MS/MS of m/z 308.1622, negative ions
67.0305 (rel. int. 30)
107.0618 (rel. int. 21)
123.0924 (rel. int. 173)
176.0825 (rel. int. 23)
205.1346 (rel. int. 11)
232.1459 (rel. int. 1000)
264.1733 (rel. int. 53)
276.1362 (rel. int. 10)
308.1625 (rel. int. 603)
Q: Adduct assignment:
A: [M-H]-
Q: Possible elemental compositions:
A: C15H23N3O4 (+2.0 ppm), C18H22F3N (-3.1 ppm), C14H28ClNO4 (-3.9 ppm), C13H22F3N3O2 (+9.9 ppm); 21 CHNOPSFCl formulas within 10 ppm
Q: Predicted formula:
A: C15H23N3O4
Q: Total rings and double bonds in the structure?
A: 6
Q: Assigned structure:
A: COC1CC(CC(=O)O)N(C(=O)c2cnn(C(C)(C)C)c2)C1
Q: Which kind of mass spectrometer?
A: Bruker timsTOF Pro 2
Q: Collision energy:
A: stepped 20/40/60 eV
Q: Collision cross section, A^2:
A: 178.1
